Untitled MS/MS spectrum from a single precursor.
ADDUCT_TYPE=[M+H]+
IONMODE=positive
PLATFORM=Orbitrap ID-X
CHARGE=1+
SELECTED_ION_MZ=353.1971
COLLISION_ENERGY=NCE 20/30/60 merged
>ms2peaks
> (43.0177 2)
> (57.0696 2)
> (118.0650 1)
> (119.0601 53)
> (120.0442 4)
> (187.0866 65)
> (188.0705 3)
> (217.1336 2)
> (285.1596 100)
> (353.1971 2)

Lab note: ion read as [M+H]+, so M = 353.1971 - 1.0073 = 352.1898 Da.
Within 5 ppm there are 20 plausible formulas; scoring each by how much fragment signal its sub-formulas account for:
C20H24N4O2 -0.3 ppm, 100%
C10H22F2N10O2 +0.8 ppm, 75%
C17H25FN4O3 -3.5 ppm, 57%
C18H29N2O3P -5.0 ppm, 57%
Scoring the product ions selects C20H24N4O2 (mass error -0.3 ppm, RDBE 11).
Given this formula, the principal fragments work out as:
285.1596 C17H21N2O2+, loss of C3H4N2
187.0866 C11H11N2O+, loss of C9H14N2O
120.0442 C7H6NO+, loss of C13H19N3O
Assign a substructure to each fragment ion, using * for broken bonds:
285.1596 *Cc1nc(-c2ccc(NC(=O)CC(C)(C)C)cc2)oc1C
187.0866 *Cc1nc(-c2ccc(N*)cc2)oc1C
120.0442 *C(=O)Nc1ccc(*)cc1
So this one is 3,3-DIMETHYL-N-(4-{5-METHYL-4-[(1H-PYRAZOL-1-YL)METHYL]-1,3-OXAZOL-2-YL}PHENYL)BUTANAMIDE, C20H24N4O2, with SMILES Cc1oc(-c2ccc(NC(=O)CC(C)(C)C)cc2)nc1Cn1cccn1.
